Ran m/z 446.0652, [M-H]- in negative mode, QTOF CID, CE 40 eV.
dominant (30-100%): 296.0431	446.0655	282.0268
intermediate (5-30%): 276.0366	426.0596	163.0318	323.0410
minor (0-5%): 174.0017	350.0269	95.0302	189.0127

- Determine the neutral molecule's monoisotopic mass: 447.0723
- Formula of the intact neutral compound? C20H18FN3O4S2
- Fragment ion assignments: 426.0596 C20H16N3O4S2-
- Predicted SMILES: O=C(Nc1nc(-c2ccc(S(=O)(=O)N3CCOCC3)cc2)cs1)c1ccccc1F
- What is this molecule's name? 2-fluoro-N-{4-[4-(morpholine-4-sulfonyl)phenyl]-1,3-thiazol-2-yl}benzamide
